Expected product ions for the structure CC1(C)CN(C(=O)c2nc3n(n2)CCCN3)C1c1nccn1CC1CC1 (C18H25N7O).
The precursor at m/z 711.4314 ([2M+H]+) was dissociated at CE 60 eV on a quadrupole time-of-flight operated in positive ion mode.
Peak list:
intense (above 30% of base peak): 177.139
moderate (5-30%): 123.092 151.061
faint (below 5%): 180.088
